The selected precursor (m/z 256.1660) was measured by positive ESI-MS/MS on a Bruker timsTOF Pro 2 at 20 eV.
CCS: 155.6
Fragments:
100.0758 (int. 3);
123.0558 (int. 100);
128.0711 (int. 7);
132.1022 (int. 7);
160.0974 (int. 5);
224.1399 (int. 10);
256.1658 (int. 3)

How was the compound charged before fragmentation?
[M+H]+
Write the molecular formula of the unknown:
C12H21N3O3
Compound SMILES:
COCCN(CCOC)C(=O)c1cnn(C)c1C
Which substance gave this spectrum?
N,N-bis(2-methoxyethyl)-1,5-dimethyl-1H-pyrazole-4-carboxamide
